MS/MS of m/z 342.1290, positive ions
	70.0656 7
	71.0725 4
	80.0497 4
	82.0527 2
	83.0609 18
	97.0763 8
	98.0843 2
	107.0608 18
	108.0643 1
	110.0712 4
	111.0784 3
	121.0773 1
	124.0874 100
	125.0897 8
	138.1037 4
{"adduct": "[M+H]+", "formula": "C15H20FN3O3S", "smiles": "CCn1nc(C)c(NS(=O)(=O)c2ccc(OC)c(F)c2C)c1C", "name": "N-(1-ethyl-3,5-dimethyl-1H-pyrazol-4-yl)-3-fluoro-4-methoxy-2-methylbenzene-1-sulfonamide", "instrument": "Bruker timsTOF Pro 2", "collision_energy": "60 eV", "ccs": "178.4"}
